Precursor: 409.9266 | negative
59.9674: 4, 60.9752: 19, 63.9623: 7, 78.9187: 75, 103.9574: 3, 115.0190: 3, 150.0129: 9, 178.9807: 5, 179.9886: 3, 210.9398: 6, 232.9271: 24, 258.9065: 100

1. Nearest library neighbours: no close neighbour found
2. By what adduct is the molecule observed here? [M-H]-
3. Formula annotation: C14H10BrN3O3S2
4. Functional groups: amide; sulfone; benzene ring; aryl bromide
5. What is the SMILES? O=C(CS(=O)(=O)c1ccc(Br)cc1)Nc1cccc2nsnc12
6. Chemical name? N-(2,1,3-benzothiadiazol-4-yl)-2-[(4-bromophenyl)sulfonyl]acetamide
7. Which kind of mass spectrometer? Orbitrap ID-X, MSn scans merged into one pseudo-MS2
8. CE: stepped or merged NCE 20/30/40/60
